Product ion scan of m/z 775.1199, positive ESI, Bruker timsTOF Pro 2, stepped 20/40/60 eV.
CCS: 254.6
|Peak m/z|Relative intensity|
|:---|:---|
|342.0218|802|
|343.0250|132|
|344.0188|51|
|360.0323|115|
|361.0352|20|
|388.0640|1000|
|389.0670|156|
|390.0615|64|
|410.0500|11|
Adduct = [2M+H]+
Formula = C14H17N3O6S2
